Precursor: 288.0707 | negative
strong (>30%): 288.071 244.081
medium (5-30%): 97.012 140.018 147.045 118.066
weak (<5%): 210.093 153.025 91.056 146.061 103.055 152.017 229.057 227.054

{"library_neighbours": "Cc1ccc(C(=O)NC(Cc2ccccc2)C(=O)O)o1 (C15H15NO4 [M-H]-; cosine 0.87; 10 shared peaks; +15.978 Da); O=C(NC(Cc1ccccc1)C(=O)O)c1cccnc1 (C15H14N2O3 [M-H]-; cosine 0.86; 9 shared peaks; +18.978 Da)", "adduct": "[M-H]-", "formula": "C15H15NO3S", "smiles": "Cc1cscc1C(=O)NC(Cc1ccccc1)C(=O)O", "instrument": "Bruker timsTOF Pro 2", "collision_energy": "20 eV", "ccs": "167.8"}
